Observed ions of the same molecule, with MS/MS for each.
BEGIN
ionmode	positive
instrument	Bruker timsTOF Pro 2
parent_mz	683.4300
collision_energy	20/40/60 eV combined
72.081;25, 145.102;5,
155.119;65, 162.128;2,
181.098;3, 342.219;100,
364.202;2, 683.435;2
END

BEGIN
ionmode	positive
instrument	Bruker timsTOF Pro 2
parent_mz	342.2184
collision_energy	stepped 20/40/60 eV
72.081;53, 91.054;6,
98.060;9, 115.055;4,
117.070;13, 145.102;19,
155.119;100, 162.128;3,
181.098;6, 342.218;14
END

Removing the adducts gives 341.2114 from 683.4300 as [2M+H]+, 341.2111 from 342.2184 as [M+H]+.
{"formula": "C20H27N3O2", "fragments": "from the [2M+H]+ precursor, 342.219 C20H28N3O2+; 181.098 C9H13N2O2+; 155.119 C8H15N2O+; 145.102 C11H13+; 72.081 C4H10N+", "smiles": "O=C(NCCC1Cc2ccccc2C1)NCC1CC(=O)N(C2CC2)C1", "name": "1-[(1-cyclopropyl-5-oxopyrrolidin-3-yl)methyl]-3-[2-(2,3-dihydro-1H-inden-2-yl)ethyl]urea"}
